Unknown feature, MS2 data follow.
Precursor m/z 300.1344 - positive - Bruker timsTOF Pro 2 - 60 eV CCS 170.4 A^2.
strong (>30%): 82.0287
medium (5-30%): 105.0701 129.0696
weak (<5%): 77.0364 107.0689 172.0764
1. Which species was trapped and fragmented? [M+H]+
2. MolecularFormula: C16H17N3O3
3. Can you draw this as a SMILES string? CC1Cc2ccccc2N1C(=O)Cn1ccc(=O)n(C)c1=O
